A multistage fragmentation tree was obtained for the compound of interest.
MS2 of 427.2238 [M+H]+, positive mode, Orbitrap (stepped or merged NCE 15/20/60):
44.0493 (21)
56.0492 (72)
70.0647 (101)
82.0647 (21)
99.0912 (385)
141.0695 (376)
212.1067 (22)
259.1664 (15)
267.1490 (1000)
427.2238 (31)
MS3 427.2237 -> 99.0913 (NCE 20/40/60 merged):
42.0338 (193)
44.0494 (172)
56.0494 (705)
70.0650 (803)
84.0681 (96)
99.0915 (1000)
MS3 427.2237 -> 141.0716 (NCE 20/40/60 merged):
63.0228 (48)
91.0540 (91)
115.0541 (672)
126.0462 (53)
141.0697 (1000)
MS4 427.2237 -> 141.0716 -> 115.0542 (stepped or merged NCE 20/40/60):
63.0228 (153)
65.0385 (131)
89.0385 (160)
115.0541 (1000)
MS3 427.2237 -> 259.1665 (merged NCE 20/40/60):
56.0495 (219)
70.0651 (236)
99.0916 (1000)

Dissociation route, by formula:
C25H27N6O+ -(C20H16N4O)-> C5H11N2+
C25H27N6O+ -(C12H8O)-> C13H19N6+
formula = C25H26N6O
smiles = Cc1ccc(-n2nnnc2CN2CCN(C(=O)Cc3cccc4ccccc34)CC2)cc1
